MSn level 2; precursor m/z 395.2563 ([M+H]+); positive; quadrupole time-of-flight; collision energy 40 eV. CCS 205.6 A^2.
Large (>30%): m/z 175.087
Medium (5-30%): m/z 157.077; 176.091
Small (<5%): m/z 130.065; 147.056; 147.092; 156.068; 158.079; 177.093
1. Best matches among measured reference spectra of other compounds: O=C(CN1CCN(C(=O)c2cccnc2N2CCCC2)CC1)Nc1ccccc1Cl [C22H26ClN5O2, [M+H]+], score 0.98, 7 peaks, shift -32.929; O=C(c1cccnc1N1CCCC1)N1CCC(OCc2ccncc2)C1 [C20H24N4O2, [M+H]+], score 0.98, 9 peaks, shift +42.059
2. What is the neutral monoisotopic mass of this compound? 394.2481
3. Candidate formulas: C22H30N6O (+2.3 ppm), C16H32F2N6O3 (-3.5 ppm), C18H36ClFN4O2 (-5.2 ppm), C17H30F4N6 (+5.6 ppm); 39 CHNOPSFCl formulas within 10 ppm
4. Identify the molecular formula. C22H30N6O
5. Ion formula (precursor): C22H31N6O+
6. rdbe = 11
7. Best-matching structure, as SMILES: Cc1cc(N2CCN(C(=O)c3cccnc3N3CCCC3)CC2)nc(C(C)C)n1
